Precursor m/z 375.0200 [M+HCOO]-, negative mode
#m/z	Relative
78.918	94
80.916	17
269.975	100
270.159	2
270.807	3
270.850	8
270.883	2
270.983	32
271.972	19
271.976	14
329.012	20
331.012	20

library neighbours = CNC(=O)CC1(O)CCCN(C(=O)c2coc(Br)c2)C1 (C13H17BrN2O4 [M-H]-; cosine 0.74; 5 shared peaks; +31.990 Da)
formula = C12H15BrN2O4
precursor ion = C13H16BrN2O6-
fragments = 329.012 C12H14BrN2O4-, 269.975 C10H9BrNO3-, 78.918 Br-
rdbe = 6
groups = amide, alcohol, piperidine, furan, aryl bromide
name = 2-[1-(3-bromofuran-2-carbonyl)-3-hydroxypiperidin-3-yl]acetamide
smiles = NC(=O)CC1(O)CCCN(C(=O)c2occc2Br)C1
instrument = Bruker timsTOF Pro 2
collision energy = stepped 20/40/60 eV
ccs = 170.8
